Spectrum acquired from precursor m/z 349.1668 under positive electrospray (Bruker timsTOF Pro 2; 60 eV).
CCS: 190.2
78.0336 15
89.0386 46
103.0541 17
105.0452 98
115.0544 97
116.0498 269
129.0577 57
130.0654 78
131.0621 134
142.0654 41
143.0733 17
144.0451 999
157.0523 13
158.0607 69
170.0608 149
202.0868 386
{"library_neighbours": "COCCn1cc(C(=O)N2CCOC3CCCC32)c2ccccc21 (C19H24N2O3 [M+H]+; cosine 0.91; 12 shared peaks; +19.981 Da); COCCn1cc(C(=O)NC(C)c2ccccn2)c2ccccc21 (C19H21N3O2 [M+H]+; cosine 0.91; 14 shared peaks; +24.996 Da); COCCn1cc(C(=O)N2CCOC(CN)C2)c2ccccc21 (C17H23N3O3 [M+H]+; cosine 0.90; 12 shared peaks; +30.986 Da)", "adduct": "[M+H]+", "formula": "C20H20N4O2", "smiles": "COCCn1cc(C(=O)NCc2cn3ccccc3n2)c2ccccc21"}
